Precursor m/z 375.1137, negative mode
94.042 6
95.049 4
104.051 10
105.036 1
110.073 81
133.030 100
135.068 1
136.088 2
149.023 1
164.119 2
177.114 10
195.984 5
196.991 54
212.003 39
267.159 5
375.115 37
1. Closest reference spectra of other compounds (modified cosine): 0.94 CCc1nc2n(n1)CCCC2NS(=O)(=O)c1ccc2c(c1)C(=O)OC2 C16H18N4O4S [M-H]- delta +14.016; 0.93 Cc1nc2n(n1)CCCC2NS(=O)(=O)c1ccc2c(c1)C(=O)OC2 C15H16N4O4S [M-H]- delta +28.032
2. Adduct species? [M-H]-
3. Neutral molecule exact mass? 376.1205
4. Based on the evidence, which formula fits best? C17H20N4O4S
5. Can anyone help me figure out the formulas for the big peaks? 212.003 C8H6NO4S-, 196.991 C8H5O4S-, 177.114 C9H13N4-, 133.030 C8H5O2-, 110.073 C5H8N3-, 94.042 C4H4N3-
6. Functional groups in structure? lactone, sulfonamide, benzene ring
7. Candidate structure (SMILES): c1cc2c(cc1S(=O)(=O)NC1CCCn3nc(C(C)C)nc31)C(=O)OC2
8. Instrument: Bruker timsTOF Pro 2
9. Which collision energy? 40 eV
10. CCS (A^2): 187.7
